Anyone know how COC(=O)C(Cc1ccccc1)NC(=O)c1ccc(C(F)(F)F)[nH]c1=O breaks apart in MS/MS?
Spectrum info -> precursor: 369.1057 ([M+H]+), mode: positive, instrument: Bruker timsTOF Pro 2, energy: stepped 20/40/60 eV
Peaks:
103.0545 0.15; 114.0154 0.11; 120.0813 0.31; 142.0106 0.10; 162.0168 0.19;
190.0119 1.00; 291.0741 0.19; 309.0851 0.93; 369.1055 0.04
